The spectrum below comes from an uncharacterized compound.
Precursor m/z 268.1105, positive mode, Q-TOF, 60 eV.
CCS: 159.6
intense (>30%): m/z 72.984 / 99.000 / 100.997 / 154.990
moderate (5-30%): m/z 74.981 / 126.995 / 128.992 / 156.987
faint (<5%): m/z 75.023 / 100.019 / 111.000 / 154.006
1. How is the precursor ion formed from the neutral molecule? [M+H]+
2. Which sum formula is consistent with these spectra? C14H18ClNO2
3. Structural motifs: amide; phenol; benzene ring; aryl chloride
4. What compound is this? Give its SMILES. CCCN(CC1CC1)C(=O)c1ccc(Cl)cc1O
